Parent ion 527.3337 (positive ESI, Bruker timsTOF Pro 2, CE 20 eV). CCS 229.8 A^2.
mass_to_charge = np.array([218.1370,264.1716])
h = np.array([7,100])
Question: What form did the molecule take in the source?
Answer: [2M+H]+
Question: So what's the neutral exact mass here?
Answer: 263.1634
Question: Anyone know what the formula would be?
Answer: C14H21N3O2
Question: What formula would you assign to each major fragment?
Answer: 264.1716 C14H22N3O2+
